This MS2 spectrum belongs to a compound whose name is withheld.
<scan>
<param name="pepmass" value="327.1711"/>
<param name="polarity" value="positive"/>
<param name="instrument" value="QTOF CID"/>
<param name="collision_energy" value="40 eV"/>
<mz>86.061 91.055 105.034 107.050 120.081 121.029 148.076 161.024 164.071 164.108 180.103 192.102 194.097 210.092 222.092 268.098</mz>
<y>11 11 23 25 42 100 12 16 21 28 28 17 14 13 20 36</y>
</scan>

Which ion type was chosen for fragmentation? [M+H]+
Which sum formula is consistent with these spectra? C19H22N2O3
Connectivity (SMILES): c1cc(C)ccc1NC(=O)COc1cccc(C(=O)N(C)CC)c1
